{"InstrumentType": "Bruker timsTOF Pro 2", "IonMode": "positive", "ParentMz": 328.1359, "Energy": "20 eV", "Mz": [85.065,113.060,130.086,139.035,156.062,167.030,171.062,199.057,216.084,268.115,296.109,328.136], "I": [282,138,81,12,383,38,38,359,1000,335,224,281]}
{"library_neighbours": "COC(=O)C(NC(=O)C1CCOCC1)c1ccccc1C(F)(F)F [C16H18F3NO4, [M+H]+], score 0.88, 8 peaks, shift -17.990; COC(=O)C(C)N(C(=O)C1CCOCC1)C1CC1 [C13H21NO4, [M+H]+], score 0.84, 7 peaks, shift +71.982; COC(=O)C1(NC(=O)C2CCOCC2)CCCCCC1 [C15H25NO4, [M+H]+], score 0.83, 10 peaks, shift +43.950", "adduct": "[M+H]+", "candidate_formulas": "C16H19F2NO4 (+1.3 ppm), C12H18FN7OS (+2.6 ppm), C11H23ClFN5OS (-2.9 ppm); 46 CHNOPSFCl formulas within 10 ppm", "formula": "C16H19F2NO4", "smiles": "COC(=O)C(C)(NC(=O)C1CCOCC1)c1cc(F)ccc1F"}
